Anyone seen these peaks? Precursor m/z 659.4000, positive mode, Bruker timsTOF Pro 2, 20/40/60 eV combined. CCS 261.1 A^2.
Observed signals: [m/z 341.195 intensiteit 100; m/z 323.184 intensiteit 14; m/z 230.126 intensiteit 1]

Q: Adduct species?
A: [2M+Na]+
Q: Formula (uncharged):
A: C17H26N4O2
Q: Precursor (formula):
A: C34H52N8NaO4+
Q: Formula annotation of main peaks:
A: 341.195 C17H26N4NaO2+, 323.184 C17H24N4NaO+
Q: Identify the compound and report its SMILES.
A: CCCc1cc(NC(=O)C2CCCCN2C(=O)C2CC2C)n[nH]1
